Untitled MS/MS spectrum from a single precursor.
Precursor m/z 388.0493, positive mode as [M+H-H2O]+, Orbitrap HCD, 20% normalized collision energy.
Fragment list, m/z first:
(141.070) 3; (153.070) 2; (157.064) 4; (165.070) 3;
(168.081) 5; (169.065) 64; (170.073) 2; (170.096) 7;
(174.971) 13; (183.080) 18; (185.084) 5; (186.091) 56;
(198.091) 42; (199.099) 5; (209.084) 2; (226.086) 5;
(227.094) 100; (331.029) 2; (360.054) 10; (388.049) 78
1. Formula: C20H17Cl2NO4
2. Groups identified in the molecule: amide, alcohol, benzene ring, furan, aryl chloride
3. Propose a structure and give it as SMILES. O=C(COc1ccc(Cl)cc1Cl)NCC(O)c1ccc(-c2ccco2)cc1
4. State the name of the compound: 2-(2,4-dichlorophenoxy)-N-{2-[4-(furan-2-yl)phenyl]-2-hydroxyethyl}acetamide
